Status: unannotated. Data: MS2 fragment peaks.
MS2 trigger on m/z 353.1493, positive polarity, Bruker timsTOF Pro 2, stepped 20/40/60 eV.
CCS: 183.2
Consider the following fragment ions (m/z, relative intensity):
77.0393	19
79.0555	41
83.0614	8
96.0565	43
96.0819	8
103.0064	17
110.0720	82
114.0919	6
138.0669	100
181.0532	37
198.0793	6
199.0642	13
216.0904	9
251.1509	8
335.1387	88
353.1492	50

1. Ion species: [M+H]+
2. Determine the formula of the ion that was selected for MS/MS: C15H22ClN6O2+
3. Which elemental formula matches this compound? C15H21ClN6O2
4. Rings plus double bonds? 8
5. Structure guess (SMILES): Cn1ncc(CCC(=O)NC2CC(Cn3cc(Cl)cn3)CC2O)n1
